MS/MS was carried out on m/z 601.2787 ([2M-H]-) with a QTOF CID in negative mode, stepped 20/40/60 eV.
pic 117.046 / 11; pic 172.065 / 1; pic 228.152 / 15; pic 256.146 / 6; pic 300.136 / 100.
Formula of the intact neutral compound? C16H19N3O3. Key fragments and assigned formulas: 300.136 C16H18N3O3-; 256.146 C15H18N3O-; 228.152 C14H18N3-; 117.046 C7H5N2-. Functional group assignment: carboxylic acid; amide; nitrile; pyridine; piperidine. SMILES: Cc1nc(C(=O)N2CCCC(CCC(=O)O)C2)ccc1C#N.
